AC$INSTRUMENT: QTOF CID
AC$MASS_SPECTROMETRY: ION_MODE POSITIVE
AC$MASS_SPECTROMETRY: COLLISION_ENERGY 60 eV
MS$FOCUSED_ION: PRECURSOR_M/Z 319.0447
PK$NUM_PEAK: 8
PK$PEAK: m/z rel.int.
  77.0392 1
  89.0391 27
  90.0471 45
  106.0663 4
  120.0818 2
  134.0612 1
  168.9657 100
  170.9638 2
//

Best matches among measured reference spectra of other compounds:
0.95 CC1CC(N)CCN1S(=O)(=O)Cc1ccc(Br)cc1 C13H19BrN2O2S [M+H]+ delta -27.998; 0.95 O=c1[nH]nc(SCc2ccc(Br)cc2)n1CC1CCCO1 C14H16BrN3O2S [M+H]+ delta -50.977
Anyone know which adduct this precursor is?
[M+H]+
What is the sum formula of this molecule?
C15H15BrN2O
Proposed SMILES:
Cc1cc(NCc2cccc(Br)c2)ccc1C(N)=O
Any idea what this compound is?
4-{[(3-bromophenyl)methyl]amino}-2-methylbenzamide
